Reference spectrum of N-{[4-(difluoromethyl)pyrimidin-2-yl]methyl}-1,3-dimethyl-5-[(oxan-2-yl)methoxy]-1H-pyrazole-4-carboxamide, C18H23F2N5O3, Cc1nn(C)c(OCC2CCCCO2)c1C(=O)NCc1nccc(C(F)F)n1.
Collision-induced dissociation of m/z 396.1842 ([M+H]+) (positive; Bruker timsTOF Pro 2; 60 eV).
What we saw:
• 139.051 — 100
• 141.066 — 65
• 160.069 — 46
• 131.042 — 44
• 97.065 — 38
• 79.055 — 31
• 81.071 — 27
• 113.052 — 22
• 113.071 — 21
• 140.061 — 17
• 71.061 — 16
• 143.042 — 9
CCS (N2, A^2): 191.3
